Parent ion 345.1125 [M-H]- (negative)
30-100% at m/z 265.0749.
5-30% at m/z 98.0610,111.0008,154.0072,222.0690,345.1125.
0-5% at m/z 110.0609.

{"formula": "C17H19ClN4O2", "fragments": "265.0749 C13H14ClN2O2-; 222.0690 C12H13ClNO-; 154.0072 C7H5ClNO-; 111.0008 C6H4Cl-; 98.0610 C5H8NO-", "smiles": "O=C(NCc1ncc[nH]1)C1CCCN(C(=O)c2ccc(Cl)cc2)C1", "instrument": "Bruker timsTOF Pro 2", "collision_energy": "20/40/60 eV combined", "ccs": "182.1"}
